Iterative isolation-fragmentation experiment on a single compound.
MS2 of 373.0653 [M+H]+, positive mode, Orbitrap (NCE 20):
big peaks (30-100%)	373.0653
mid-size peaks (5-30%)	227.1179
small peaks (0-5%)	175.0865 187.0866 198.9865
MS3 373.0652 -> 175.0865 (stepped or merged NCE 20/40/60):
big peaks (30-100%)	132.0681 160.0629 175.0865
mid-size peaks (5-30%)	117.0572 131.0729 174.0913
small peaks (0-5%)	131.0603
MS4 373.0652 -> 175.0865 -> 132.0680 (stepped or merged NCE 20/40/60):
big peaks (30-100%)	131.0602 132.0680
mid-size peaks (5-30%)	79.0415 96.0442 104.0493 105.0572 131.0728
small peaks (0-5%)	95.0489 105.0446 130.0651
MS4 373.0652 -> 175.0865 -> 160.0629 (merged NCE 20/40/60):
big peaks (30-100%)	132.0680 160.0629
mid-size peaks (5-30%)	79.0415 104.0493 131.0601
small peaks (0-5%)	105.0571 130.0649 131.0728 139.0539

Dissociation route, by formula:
C17H18BrN4O+ -(C7H7BrN2)-> C10H11N2O+ -(C2H3O)-> C8H8N2+
C17H18BrN4O+ -(C7H7BrN2)-> C10H11N2O+ -(CH3)-> C9H8N2O+
Elemental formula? C17H17BrN4O. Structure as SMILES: COc1ccc2nccc(N3CC(Cn4cc(Br)cn4)C3)c2c1.
